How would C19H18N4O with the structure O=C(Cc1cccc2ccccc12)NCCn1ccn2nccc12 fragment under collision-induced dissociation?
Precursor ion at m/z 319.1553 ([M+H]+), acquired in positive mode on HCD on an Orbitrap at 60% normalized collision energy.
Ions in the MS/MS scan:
# MAJOR [above 30% of base peak]
141.070
# MODERATE [5-30%]
81.044 / 108.055 / 122.071 / 212.107
# MINOR [below 5%]
44.049 / 151.098
